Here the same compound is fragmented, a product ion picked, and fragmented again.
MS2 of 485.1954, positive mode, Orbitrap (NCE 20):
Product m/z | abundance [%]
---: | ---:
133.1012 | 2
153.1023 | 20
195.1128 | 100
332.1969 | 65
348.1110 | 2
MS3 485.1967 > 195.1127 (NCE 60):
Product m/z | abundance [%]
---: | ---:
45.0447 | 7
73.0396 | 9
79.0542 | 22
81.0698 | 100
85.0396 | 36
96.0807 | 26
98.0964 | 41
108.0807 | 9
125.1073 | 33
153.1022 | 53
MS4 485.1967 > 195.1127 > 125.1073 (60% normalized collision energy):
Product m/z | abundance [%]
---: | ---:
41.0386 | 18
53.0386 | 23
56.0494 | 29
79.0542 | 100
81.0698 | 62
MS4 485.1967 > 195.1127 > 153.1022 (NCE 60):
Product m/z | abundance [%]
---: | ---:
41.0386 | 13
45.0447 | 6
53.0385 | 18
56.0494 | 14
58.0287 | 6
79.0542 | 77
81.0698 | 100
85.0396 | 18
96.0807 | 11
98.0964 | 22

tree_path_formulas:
C25H30ClN4O4+ -(C15H15ClN2O2)-> C10H15N2O2+ -(C3H2O2)-> C7H13N2+
C25H30ClN4O4+ -(C15H15ClN2O2)-> C10H15N2O2+ -(C2H2O)-> C8H13N2O+
1. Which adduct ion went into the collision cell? [M+H]+
2. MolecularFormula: C25H29ClN4O4
3. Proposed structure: CCOc1ccc(NC(=O)CC2C(=O)NC3CCCCC3N2C(=O)Nc2cccc(Cl)c2)cc1
